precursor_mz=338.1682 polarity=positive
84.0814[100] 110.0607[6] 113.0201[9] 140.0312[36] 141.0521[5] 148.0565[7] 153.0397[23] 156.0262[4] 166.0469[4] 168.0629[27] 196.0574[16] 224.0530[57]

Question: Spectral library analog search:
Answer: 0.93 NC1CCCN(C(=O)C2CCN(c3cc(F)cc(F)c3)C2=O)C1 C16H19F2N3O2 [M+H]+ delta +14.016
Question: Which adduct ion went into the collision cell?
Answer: [M+H]+
Question: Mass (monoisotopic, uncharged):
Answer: 337.1602
Question: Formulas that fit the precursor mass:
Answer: C12H19N9O3 (-0.5 ppm), C17H21F2N3O2 (+2.2 ppm), C15H26F2NO3P (-2.7 ppm), C23H19N3 (+9.0 ppm), C16H29ClFNOS (-9.8 ppm); 36 CHNOPSFCl formulas within 10 ppm
Question: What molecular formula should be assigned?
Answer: C17H21F2N3O2
Question: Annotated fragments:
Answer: 224.0530 C11H8F2NO2+; 140.0312 C7H4F2N+; 84.0814 C5H10N+
Question: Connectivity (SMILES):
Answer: CNC1CCCN(C(=O)C2CCN(c3cc(F)cc(F)c3)C2=O)C1
Question: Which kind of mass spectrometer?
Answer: Bruker timsTOF Pro 2
Question: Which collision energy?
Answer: 60 eV
Question: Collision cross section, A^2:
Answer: 177.3
